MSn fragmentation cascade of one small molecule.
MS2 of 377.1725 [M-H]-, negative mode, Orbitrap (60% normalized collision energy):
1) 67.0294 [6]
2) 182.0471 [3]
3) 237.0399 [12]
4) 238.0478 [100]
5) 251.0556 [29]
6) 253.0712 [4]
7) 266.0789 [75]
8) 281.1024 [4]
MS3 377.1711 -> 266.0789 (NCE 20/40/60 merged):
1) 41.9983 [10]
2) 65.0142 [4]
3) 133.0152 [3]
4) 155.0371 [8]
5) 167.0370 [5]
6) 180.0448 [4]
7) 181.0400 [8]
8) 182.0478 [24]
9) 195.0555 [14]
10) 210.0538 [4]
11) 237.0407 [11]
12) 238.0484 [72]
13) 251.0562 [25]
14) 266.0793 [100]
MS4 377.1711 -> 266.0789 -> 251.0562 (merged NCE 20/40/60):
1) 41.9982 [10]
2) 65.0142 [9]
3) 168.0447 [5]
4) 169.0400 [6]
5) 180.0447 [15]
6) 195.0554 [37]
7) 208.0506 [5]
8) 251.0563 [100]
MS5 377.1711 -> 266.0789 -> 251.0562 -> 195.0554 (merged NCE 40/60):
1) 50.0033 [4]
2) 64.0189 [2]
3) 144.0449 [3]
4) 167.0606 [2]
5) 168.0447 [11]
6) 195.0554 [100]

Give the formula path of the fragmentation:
C20H21N6O2- -(C6H11N2)-> C14H10N4O2- -(CH3)-> C13H7N4O2- -(CN2O)-> C12H7N2O-
formula	C20H22N6O2
smiles	CCn1nccc1C(=O)Nc1cc(-c2cc3c(OC)cccc3n2CC)[nH]n1
